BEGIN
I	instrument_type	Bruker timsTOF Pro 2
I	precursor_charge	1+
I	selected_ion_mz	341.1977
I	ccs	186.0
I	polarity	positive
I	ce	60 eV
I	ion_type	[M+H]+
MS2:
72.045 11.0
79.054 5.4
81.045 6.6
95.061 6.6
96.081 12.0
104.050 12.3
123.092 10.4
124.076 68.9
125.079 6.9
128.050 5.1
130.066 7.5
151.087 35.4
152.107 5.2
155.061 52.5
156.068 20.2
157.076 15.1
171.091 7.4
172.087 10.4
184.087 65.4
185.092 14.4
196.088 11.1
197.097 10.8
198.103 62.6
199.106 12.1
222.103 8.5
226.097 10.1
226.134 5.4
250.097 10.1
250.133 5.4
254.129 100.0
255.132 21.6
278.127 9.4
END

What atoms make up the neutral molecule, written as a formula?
C19H24N4O2
Structure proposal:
CN(C)C(=O)CC1(O)CCCN(c2ccnc(-c3ccccc3)n2)C1
